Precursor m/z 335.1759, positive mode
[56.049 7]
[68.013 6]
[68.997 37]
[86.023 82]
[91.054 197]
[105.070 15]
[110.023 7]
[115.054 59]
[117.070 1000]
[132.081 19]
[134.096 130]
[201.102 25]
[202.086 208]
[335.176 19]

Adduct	[M+H]+
Neutral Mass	334.1681
Formula	C21H22N2O2
Fragments	202.086 C12H12NO2+, 117.070 C9H9+, 91.054 C7H7+
Groups	benzene ring
Smiles	c1ccc(CC2COC(CC3=NC(Cc4ccccc4)CO3)=N2)cc1
Instrument	Orbitrap ID-X
Collision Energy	60% (normalized)
